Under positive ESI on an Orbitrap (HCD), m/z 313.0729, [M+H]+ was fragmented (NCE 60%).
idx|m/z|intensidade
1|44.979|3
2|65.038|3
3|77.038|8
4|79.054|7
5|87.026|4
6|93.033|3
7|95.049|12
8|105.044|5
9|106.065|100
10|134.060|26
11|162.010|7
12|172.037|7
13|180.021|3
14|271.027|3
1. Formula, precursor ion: C17H14ClN2O2+
2. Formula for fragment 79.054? C6H7+
3. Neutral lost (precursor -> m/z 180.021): C8H7NO
4. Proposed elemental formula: C17H13ClN2O2
5. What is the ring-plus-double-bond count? 12
6. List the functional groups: carbamate; benzene ring; pyridine; aryl chloride
7. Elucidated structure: CN(C(=O)Oc1ccc(Cl)c2cccnc12)c1ccccc1
